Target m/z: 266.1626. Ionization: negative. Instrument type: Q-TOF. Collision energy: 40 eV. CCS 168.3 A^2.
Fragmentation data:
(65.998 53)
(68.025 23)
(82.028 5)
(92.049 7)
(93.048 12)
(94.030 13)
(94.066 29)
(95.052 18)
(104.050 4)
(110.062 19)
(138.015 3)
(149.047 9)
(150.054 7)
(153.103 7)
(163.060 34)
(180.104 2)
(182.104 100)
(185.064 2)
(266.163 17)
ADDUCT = [M-H]-
FORMULA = C12H21N5O2
SMILES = CN(C)CCN(CC1CCCO1)C(=O)c1c[nH]nn1
